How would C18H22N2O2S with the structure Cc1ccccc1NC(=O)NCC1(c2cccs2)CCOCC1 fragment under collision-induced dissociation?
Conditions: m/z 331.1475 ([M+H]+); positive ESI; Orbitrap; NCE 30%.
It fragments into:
mass: 83.0490 97.0106 97.0647 102.1274 108.0807 129.0697 134.0600 135.0262 137.0419 151.0577 151.0864 163.0575 163.0865 169.0682 181.0680 198.0947 224.0737 230.0267 331.1460
INTENSITY: 23 9 7 5 100 3 4 57 51 3 20 52 24 2 33 6 7 6 6
